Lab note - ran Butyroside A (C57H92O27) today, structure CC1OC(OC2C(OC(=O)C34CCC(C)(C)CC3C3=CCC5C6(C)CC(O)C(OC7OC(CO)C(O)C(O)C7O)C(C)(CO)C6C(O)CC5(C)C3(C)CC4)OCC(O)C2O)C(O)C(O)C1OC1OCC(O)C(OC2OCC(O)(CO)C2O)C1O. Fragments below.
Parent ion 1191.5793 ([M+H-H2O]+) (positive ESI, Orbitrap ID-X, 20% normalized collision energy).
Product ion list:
strong (>30%): 111.0438 243.0861 265.0919 279.1074 451.3209 469.3313
